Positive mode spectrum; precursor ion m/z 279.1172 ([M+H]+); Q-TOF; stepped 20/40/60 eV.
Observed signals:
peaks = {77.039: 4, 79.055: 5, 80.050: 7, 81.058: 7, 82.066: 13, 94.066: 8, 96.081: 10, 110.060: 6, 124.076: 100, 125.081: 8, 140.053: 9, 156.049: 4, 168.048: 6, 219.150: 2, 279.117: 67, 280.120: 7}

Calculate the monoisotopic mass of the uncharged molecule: 278.1089
Give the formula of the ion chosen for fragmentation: C14H19N2O2S+
Top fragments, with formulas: 140.053 C7H10NS+; 124.076 C7H10NO+; 96.081 C6H10N+; 94.066 C6H8N+; 82.066 C5H8N+
Which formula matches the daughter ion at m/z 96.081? C6H10N+
What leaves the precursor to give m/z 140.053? C7H9NO2
Which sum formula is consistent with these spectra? C14H18N2O2S
RDBE: 7
Moieties: thiazole
Exam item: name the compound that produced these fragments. 3-{[5-(propan-2-yl)-1,3-oxazol-2-yl]methyl}-2,3,4,5,6,7-hexahydro-1,3-benzothiazol-2-one
Deduced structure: CC(C)c1cnc(Cn2c3c(sc2=O)CCCC3)o1
